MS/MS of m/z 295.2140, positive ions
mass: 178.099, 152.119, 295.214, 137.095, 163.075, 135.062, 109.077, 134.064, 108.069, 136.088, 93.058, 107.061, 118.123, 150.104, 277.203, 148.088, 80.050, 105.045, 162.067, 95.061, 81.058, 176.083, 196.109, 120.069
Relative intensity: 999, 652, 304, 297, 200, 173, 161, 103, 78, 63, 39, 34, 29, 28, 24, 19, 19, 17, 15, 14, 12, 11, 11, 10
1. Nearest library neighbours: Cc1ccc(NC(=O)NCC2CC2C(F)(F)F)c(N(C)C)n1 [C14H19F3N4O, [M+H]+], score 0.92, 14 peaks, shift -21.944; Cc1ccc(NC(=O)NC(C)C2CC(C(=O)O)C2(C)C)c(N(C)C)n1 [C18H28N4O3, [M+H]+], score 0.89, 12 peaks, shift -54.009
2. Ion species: [M+H]+
3. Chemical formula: C15H26N4O2
4. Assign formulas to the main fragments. 178.099 C9H12N3O+, 152.119 C8H14N3+, 109.077 C6H9N2+
5. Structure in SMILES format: Cc1ccc(NC(=O)NC(CO)C(C)(C)C)c(N(C)C)n1
6. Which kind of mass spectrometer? Bruker timsTOF Pro 2
7. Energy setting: stepped 20/40/60 eV
8. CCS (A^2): 174.1
